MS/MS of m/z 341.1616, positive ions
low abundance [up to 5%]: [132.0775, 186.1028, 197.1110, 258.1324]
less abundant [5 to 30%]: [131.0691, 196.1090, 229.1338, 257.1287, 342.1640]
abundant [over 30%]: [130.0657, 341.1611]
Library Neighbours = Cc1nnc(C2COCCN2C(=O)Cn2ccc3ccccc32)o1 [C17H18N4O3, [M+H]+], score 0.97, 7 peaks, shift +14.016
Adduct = [M+H]+
Candidate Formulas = C18H20N4O3 (+2.3 ppm), C13H26FN2O5P (-5.9 ppm), C16H19F3N4O (+9.5 ppm), C23H20N2O (-9.5 ppm); 48 CHNOPSFCl formulas within 10 ppm
Formula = C18H20N4O3
Precursor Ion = C18H21N4O3+
Fragments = 257.1287 C15H17N2O2+, 229.1338 C14H17N2O+, 196.1090 C9H14N3O2+, 130.0657 C9H8N+
Smiles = O=C(Cn1ccc2ccccc21)N1CC(OC)CC1c1nc(C)no1
Instrument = Bruker timsTOF Pro 2
Collision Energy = 20 eV
Ccs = 179.8
